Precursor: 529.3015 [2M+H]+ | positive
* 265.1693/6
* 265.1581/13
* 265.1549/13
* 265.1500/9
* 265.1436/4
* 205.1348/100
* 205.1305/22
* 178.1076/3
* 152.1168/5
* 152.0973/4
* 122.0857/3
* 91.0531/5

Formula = C14H20N2O3
Groups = ester; amide; methoxy; aniline nitrogen; benzene ring
Smiles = c1ccc(NC(C)C(=O)OC)c(C)c1NC(=O)CC
Name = methyl 2-[(2-methyl-3-propanamidophenyl)amino]propanoate
Instrument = Bruker timsTOF Pro 2
Collision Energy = 40 eV
